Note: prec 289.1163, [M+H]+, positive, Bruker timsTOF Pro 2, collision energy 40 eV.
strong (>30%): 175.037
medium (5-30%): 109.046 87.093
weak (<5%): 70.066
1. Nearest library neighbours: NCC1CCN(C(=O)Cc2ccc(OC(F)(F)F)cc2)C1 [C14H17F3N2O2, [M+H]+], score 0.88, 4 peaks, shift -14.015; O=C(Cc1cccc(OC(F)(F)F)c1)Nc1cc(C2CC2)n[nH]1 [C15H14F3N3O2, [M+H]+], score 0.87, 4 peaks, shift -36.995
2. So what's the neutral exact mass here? 288.1086
3. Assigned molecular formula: C13H15F3N2O2
4. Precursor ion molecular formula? C13H16F3N2O2+
5. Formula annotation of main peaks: 175.037 C8H6F3O+; 87.093 C4H11N2+; 70.066 C4H8N+
6. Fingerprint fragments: 70.066 = pyrrolinium (proline/pyrrolidine immonium)
7. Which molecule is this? 1-(3-aminopyrrolidin-1-yl)-2-[4-(trifluoromethoxy)phenyl]ethan-1-one
8. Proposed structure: NC1CCN(C(=O)Cc2ccc(OC(F)(F)F)cc2)C1
